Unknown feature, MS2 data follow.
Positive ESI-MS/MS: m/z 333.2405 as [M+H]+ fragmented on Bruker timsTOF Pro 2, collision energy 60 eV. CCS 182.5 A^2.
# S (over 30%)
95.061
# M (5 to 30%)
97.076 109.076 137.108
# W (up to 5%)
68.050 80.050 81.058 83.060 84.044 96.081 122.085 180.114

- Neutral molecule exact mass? 332.2325
- Assign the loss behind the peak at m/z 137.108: C9H16N4O
- Which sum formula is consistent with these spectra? C17H28N6O
- DBE: 7
- Which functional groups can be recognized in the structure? urea, pyrazole
- Write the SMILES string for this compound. CCCN(Cc1cnn(C)c1)C(=O)NC(C)Cn1nc(C)cc1C
